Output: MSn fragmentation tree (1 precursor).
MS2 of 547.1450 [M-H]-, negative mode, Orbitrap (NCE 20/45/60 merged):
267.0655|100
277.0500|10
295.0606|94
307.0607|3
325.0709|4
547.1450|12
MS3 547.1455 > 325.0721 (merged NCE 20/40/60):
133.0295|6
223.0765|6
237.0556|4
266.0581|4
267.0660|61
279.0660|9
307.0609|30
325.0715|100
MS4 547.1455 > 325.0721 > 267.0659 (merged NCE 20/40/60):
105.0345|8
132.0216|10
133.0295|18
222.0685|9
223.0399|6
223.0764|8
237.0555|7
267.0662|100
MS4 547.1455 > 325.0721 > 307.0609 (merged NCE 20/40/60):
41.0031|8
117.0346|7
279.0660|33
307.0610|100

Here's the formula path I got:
C26H27O13- -(C8H14O7)-> C18H13O6- -(C2H2O2)-> C16H11O4-
C26H27O13- -(C8H14O7)-> C18H13O6- -(H2O)-> C18H11O5-
Molecular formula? C26H28O13. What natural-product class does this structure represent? Shikimates and Phenylpropanoids / Isoflavonoids / Isoflavones. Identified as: Puerarin 6''-O-xyloside. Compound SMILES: O=c1c(-c2ccc(O)cc2)coc2c(C3OC(COC4OCC(O)C(O)C4O)C(O)C(O)C3O)c(O)ccc12.
